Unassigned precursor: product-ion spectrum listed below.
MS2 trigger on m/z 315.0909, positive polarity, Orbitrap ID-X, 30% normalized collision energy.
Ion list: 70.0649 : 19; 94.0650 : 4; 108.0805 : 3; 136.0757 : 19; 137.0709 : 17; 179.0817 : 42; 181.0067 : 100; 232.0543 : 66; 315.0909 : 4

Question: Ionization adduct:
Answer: [M+H]+
Question: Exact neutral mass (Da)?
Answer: 314.0837
Question: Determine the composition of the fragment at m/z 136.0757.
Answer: C8H10NO+
Question: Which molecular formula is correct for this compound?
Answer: C15H14N4O2S
Question: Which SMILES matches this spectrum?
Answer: Cc1cc(C2CCCN2C(=O)c2nc3cccnc3s2)no1
